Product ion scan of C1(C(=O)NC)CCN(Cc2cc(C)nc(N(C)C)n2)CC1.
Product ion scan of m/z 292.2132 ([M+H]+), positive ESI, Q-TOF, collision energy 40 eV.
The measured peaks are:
138.103 100 C7H12N3+
151.111 99
155.118 89 C8H15N2O+
261.171 61 C14H21N4O+
96.081 52 C6H10N+
150.103 42 C8H12N3+
112.076 38 C6H10NO+
233.176 38 C13H21N4+
126.092 34 C7H12NO+
179.130 20 C9H15N4+
124.076 19 C7H10NO+
231.160 13 C13H19N4+
